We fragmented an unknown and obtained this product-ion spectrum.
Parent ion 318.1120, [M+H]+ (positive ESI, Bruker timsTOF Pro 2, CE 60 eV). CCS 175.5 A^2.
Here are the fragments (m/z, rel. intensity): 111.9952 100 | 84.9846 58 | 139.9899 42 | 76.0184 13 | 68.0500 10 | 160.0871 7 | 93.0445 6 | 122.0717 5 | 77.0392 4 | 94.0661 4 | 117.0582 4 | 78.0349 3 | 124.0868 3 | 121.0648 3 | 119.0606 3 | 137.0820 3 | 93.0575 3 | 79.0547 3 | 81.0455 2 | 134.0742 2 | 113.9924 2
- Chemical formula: C15H16ClN5O
- SMILES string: O=C(NCc1nnc(C2CC2)n1C1CC1)c1ccncc1Cl
